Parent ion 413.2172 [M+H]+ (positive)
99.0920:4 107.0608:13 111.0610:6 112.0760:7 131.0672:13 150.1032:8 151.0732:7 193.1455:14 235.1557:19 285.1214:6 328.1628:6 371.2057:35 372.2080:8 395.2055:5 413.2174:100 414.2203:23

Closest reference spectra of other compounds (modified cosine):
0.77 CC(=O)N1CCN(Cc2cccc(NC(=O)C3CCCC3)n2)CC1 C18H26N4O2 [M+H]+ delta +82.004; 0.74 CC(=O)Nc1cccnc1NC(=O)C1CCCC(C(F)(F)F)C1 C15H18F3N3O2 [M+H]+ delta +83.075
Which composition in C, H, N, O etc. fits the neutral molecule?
C20H27F3N4O2
Propose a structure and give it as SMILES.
C1(C(F)(F)F)CCCC(C(=O)Nc2cccc(CN3CCN(C(C)=O)CC3)n2)C1
What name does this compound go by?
N-{6-[(4-acetylpiperazin-1-yl)methyl]pyridin-2-yl}-3-(trifluoromethyl)cyclohexane-1-carboxamide
MS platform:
Bruker timsTOF Pro 2
Energy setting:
stepped 20/40/60 eV
CCS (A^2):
198.8
